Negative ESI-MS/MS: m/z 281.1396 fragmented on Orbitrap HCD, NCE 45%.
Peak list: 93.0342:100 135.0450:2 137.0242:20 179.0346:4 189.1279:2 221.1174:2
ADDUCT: [M-H]-
NEUTRAL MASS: 282.1467
PRECURSOR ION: C15H21O5-
FRAGMENTS: 179.0346 C9H7O4-; 137.0242 C7H5O3-; 93.0342 C6H5O-
FORMULA: C15H22O5
RDBE: 5
CLASS: Lipids and lipid-like molecules > Prenol lipids > Sesquiterpenoids
NP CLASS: Terpenoids / Sesquiterpenoids
GROUPS: carboxylic acid, phenol, alcohol, benzene ring
SMILES: CC(CO)CCCC(C)(O)c1ccc(C(=O)O)cc1O
NAME: 12-Hydroxysydonic acid
